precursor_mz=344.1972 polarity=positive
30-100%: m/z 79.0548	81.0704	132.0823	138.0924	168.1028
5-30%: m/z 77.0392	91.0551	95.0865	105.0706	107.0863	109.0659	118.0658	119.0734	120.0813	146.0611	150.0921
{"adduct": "[M+H]+", "neutral_mass": "343.1896", "formula": "C19H25N3O3", "precursor_ion": "C19H26N3O3+", "fragments": "168.1028 C9H14NO2+, 138.0924 C8H12NO+, 79.0548 C6H7+", "smiles": "O=C(NCC(=O)N1CCc2ccccc21)N1CCC2(CCOCC2)C1", "instrument": "Bruker timsTOF Pro 2", "collision_energy": "60 eV", "ccs": "189.9"}
